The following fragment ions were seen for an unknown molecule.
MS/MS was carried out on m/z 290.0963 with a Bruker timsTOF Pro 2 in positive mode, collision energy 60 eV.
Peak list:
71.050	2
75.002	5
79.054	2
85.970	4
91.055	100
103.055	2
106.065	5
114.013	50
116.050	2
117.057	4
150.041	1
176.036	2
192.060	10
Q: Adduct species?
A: [M+H]+
Q: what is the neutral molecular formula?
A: C14H15N3O2S
Q: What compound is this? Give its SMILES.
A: O=C(Nc1nnc(Cc2ccccc2)s1)C1CCCO1
